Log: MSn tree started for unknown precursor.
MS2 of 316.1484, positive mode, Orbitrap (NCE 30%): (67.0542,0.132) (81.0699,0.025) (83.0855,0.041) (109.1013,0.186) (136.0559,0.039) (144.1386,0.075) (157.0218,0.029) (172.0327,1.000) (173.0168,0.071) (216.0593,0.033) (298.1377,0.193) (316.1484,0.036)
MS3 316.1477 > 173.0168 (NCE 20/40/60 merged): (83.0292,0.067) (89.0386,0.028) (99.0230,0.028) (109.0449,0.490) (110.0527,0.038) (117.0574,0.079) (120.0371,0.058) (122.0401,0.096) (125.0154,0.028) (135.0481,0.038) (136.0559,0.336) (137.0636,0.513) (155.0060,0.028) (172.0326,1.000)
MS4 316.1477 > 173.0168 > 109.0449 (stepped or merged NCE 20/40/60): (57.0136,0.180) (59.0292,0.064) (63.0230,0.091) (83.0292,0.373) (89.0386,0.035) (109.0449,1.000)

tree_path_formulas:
C16H24ClFNO2+ -(C8H17NO)-> C8H7ClFO+ -(CHClO)-> C7H6F+
{"adduct": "[M+H]+", "formula": "C16H23ClFNO2", "smiles": "OCC(NCC(O)c1ccc(F)cc1Cl)C1CCCCC1"}
